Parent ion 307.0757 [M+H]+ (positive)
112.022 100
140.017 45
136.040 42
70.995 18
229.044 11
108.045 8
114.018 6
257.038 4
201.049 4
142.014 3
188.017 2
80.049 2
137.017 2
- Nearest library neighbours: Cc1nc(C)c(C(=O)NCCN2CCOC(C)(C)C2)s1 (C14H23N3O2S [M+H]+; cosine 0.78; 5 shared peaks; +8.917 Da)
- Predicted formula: C14H14N2O4S
- The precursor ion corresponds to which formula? C14H15N2O4S+
- Assigned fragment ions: 257.038 C13H9N2O2S+, 229.044 C12H9N2OS+, 201.049 C11H9N2S+, 140.017 C6H6NOS+, 136.040 C7H6NO2+, 112.022 C5H6NS+, 108.045 C6H6NO+
- Assigned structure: O(C)C(=O)c1cccc(NC(=O)Cc2csc(C)n2)c1O
- Which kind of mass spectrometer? Bruker timsTOF Pro 2
- Energy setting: 40 eV
- CCS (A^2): 171.9
